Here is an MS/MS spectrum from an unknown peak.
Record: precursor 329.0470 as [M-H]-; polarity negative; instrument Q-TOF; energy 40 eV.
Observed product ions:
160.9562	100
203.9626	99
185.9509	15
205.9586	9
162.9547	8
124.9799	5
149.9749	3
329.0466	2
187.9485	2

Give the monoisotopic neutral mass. 330.0538. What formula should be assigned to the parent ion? C14H15Cl2N2O3-. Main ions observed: 203.9626 C7H4Cl2NO2-; 185.9509 C7H2Cl2NO-; 160.9562 C6H3Cl2O-; 124.9799 C6H2ClO-. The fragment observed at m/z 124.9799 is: C6H2ClO-. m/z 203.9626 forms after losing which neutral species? C7H11NO. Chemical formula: C14H16Cl2N2O3. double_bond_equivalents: 7. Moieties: amide; phenol; benzene ring; pyrrolidine; aryl chloride. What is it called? 3,4-dichloro-2-hydroxy-N-[3-oxo-3-(pyrrolidin-1-yl)propyl]benzamide. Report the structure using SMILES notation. c1cc(C(=O)NCCC(=O)N2CCCC2)c(O)c(Cl)c1Cl.
